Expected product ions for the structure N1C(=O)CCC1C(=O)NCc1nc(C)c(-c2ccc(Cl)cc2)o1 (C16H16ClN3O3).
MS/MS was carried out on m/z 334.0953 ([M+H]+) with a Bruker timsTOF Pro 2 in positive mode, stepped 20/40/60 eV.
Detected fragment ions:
84.0445 (16), 101.0386 (13), 102.0467 (19), 137.0156 (100), 194.0371 (2), 206.0370 (55), 223.0631 (6), 334.0957 (32)
